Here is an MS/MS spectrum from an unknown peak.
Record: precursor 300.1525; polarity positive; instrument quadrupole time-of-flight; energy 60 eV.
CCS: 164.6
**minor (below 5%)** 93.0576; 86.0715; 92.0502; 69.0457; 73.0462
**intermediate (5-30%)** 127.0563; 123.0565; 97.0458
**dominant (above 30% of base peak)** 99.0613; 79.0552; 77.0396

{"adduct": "[M+H]+", "formula": "C14H19F2N3O2", "groups": "amide", "smiles": "O=C(C1CCCCC1(F)F)N(C)Cc1noc(C2CC2)n1"}
